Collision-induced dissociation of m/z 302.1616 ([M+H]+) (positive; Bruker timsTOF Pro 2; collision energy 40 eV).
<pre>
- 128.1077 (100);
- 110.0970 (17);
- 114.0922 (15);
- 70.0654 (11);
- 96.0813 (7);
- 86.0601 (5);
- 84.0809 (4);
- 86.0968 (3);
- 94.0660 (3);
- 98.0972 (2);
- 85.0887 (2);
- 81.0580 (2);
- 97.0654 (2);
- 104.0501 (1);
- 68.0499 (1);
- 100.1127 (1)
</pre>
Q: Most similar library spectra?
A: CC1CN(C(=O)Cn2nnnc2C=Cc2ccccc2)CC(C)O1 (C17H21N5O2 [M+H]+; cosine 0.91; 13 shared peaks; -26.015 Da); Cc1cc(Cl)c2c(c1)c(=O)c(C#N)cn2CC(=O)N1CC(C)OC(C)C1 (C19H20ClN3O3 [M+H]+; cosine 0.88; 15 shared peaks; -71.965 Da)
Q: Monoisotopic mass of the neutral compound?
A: 301.1539
Q: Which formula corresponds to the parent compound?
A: C15H19N5O2
Q: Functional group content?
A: amide, benzene ring, morpholine
Q: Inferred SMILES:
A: CC1CN(C(=O)Cn2nnc(-c3ccccc3)n2)CC(C)O1
